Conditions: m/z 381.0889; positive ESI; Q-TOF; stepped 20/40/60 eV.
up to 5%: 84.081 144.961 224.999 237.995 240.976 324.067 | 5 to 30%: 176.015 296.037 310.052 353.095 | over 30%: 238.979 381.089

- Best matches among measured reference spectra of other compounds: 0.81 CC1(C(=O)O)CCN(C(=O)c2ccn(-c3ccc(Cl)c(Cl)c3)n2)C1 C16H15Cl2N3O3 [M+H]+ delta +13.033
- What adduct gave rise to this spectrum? [M+H]+
- Deduce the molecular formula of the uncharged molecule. C17H18Cl2N4O2
- Rings/DBs: 10
- Any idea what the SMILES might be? CCN1CCCN(C(=O)c2ccn(-c3ccc(Cl)cc3Cl)n2)CC1=O
